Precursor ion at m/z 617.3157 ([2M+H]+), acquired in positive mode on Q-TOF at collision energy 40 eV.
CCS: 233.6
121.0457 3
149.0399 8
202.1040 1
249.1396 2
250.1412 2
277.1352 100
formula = C16H21FN2O3
precursor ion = C32H43F2N4O6+
groups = amide, lactam, methoxy, benzene ring, aryl fluoride
smiles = COC(C)(C(=O)N1CCCN(C)C(=O)C1)c1ccccc1F
